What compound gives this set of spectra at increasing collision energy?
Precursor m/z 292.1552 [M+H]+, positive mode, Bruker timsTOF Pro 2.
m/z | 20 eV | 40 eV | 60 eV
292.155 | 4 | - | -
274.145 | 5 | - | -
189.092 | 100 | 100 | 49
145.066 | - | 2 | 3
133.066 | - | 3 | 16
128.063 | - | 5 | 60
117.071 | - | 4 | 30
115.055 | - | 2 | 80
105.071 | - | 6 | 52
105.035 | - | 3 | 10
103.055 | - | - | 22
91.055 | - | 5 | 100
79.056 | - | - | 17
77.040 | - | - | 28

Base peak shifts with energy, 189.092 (C12H13O2+) first, then 91.055 (C7H7+) at the top of the ramp.
Q: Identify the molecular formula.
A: C16H21NO4
Q: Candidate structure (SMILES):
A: CC(CC(=O)O)NC(=O)c1ccc(C2CCOCC2)cc1
